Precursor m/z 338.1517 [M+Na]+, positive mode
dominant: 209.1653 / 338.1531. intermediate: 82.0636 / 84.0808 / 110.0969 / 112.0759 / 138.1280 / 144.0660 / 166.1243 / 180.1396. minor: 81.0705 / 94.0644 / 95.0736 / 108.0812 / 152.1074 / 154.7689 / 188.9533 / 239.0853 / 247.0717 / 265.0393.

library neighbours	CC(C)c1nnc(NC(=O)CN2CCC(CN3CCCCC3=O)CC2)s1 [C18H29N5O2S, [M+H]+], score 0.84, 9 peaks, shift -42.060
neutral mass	315.1617
formula	C14H25N3O3S
smiles	CS(=O)(=O)C1CCN(C(=O)NCC2CCN(C3CC3)C2)C1
name	N-[(1-cyclopropylpyrrolidin-3-yl)methyl]-3-methanesulfonylpyrrolidine-1-carboxamide
instrument	Bruker timsTOF Pro 2
collision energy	20/40/60 eV combined
ccs	264.3
